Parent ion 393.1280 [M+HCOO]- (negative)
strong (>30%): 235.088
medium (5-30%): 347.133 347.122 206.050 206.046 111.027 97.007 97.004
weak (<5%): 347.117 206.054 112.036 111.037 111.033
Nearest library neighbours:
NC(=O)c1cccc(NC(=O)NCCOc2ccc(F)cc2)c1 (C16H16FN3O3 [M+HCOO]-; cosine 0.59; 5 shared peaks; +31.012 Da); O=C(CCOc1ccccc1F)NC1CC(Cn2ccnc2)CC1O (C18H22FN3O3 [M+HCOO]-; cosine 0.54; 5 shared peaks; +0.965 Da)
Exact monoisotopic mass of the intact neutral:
348.1308
What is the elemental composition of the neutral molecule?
C18H21FN2O2S
Major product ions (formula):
347.122 C18H20FN2O2S-; 235.088 C12H12FN2O2-; 111.027 C6H7S-
Anyone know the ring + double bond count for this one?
9
Connectivity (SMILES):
CCc1ccc(C(=O)N(CC)CC(=O)NCc2ccc(F)cc2)s1
MS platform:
Bruker timsTOF Pro 2
CE:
stepped 20/40/60 eV
CCS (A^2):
194.5
